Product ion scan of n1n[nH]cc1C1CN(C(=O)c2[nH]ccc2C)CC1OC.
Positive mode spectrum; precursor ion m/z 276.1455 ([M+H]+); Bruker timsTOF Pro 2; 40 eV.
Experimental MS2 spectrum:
M/Z & Relative intensity & ion \\
80.050 & 100 & C5H6N+ \\
82.065 & 26 & C5H8N+ \\
92.050 & 41 & C6H6N+ \\
108.045 & 55 & C6H6NO+ \\
109.077 & 8 & C6H9N2+ \\
112.077 & 25 & C6H10NO+ \\
137.083 & 67 & C6H9N4+ \\
169.108 & 60 & C7H13N4O+ \\
